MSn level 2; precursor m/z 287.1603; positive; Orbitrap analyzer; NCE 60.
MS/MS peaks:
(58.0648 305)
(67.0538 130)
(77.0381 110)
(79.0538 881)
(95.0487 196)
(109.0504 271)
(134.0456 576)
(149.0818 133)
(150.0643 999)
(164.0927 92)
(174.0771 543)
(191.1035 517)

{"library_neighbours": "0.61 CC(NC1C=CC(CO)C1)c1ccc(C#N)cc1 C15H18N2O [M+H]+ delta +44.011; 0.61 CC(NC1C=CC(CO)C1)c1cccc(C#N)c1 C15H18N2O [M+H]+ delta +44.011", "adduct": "[M+H]+", "candidate_formulas": "C14H26N2S2 (-2.5 ppm), C16H27ClS (+2.9 ppm), C8H23ClN6O3 (+3.5 ppm), C14H18N6O (-4.1 ppm); 10 CHNOPSFCl formulas within 5 ppm", "formula": "C14H18N6O", "fragments": "191.1035 C8H11N6+, 174.0771 C8H8N5+, 150.0643 C5H6N6+, 134.0456 C5H4N5+, 95.0487 C6H7O+, 79.0538 C6H7+, 67.0538 C5H7+, 58.0648 C3H8N+", "class": "Cyclopentyl nucleosides", "name": "abacavir", "smiles": "N(c1nc(N)nc2c1ncn2C1C=CC(CO)C1)C1CC1"}
